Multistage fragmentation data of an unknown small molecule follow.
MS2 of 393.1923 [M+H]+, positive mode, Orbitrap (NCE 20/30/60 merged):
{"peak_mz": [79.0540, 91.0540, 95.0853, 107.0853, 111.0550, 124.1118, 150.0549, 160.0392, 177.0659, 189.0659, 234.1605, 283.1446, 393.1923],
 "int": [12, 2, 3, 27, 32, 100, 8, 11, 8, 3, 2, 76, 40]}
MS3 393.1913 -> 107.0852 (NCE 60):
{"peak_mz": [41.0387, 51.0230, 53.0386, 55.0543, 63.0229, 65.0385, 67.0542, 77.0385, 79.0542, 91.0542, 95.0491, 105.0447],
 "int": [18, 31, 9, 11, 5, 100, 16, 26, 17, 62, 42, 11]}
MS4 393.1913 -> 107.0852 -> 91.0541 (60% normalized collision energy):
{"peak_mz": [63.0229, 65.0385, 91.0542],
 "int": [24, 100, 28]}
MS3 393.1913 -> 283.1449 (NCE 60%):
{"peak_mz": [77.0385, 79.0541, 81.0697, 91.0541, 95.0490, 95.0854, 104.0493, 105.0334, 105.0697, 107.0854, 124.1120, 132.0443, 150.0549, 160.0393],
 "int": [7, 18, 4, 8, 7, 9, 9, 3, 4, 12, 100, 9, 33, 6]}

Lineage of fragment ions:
C22H25N4O3+ -(C14H14N4O3)-> C8H11+ -(CH4)-> C7H7+
C22H25N4O3+ -(C5H6N2O)-> C17H19N2O2+
1. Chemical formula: C22H24N4O3
2. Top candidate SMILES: Cc1cnc(OCC23CCCC2CN(C(=O)Cc2noc4ccccc24)C3)nc1
